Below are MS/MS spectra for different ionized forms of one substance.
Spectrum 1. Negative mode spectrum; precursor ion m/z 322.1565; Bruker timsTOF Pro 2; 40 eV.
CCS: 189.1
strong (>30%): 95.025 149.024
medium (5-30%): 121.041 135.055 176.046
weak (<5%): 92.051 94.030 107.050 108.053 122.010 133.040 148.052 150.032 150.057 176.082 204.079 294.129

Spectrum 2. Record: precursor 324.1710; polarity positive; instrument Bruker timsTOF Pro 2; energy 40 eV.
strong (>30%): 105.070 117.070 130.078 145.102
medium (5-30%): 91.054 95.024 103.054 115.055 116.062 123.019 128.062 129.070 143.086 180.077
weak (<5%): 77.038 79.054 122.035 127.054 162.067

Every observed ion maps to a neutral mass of 323.1638 from 322.1565 as [M-H]-; 323.1637 from 324.1710 as [M+H]+.
{"formula": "C19H21N3O2", "fragments": "from the [M-H]- precursor, 176.046 C8H6N3O2-; 150.032 C6H4N3O2-; 149.024 C6H3N3O2-; 95.025 C4H3N2O-", "smiles": "Cc1ccccc1C1CC(N(C(=O)c2ccc(=O)[nH]n2)C2CC2)C1"}
